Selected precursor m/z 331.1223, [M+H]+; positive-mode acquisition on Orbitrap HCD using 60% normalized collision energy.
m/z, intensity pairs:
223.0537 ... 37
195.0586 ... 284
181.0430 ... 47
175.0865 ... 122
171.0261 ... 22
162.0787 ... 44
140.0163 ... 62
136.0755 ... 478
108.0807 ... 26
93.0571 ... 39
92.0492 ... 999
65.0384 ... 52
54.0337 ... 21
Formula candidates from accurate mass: C16H18N4O2S (-0.1 ppm), C16H24ClO3P (-0.4 ppm), C13H22ClF3N2S (+1.8 ppm), C13H16F2N4O4 (+3.2 ppm), C9H15FN10OS (+4.6 ppm); 31 CHNOPSFCl formulas within 5 ppm. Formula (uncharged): C16H18N4O2S. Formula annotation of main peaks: 195.0586 C9H11N2OS+; 175.0865 C10H11N2O+; 92.0492 C6H6N+. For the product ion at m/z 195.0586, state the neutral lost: C7H8N2O. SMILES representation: CCc1cc(=O)n2c(n1)SCC2CC(=O)NCc1ccncc1.
